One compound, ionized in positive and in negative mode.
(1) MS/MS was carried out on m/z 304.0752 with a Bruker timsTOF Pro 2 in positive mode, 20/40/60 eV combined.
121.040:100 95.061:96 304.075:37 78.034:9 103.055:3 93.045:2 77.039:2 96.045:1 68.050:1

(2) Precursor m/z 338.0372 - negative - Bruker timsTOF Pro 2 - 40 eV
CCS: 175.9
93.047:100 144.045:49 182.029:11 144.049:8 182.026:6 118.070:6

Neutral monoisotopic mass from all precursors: 303.0679 from 304.0752 as [M+H]+; 303.0678 from 338.0372 as [M+Cl]-.
{"formula": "C14H13N3O3S", "fragments": "from the [M+H]+ precursor, 121.040 C6H5N2O+; 95.061 C5H7N2+; 78.034 C5H4N+", "smiles": "O=C(Nc1ccncc1)NC1CS(=O)(=O)c2ccccc21"}
